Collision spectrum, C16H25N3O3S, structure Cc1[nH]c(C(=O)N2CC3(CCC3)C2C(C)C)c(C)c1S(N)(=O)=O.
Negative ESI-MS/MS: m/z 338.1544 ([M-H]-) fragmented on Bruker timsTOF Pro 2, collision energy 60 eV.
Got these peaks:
n & m/e & intensity & assignment \\
1 & 77.9645 & 74 & NO2S- \\
2 & 78.9726 & 11 & HNO2S- \\
3 & 92.0494 & 4 & C6H6N- \\
4 & 94.0653 & 100 & C6H8N- \\
5 & 119.0606 & 3 & C7H7N2- \\
6 & 121.0772 & 2 & C7H9N2- \\
7 & 137.0718 & 3 & C7H9N2O- \\
8 & 149.0712 & 9 & C8H9N2O- \\
9 & 172.0317 & 7 &  \\
10 & 231.1494 & 9 & C14H19N2O- \\
CCS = 197.6
